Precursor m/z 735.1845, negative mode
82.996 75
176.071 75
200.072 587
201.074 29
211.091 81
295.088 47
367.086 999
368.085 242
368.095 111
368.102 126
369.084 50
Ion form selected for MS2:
[2M-H]-
Neutral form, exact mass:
368.0943
Formula:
C18H16N4O3S
Which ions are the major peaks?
176.071 C10H10NO2-, 82.996 C4H3S-
Compound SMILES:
O=C(O)C1Cc2ccccc2CN1C(=O)c1cn(Cc2cccs2)nn1
Which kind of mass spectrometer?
Bruker timsTOF Pro 2
Collision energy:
20/40/60 eV combined
CCS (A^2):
259.0
